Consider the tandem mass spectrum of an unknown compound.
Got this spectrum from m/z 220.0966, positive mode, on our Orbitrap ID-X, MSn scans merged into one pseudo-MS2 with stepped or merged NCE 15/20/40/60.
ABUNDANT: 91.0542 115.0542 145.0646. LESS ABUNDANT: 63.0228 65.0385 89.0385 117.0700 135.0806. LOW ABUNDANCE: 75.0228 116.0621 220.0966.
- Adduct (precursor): [M+H]+
- What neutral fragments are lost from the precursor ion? C2H5NO2 (glycine) to 145.0646
- Best-fit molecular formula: C12H13NO3
- Annotated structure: O=C(O)CNC(=O)c1ccc2c(c1)CCC2
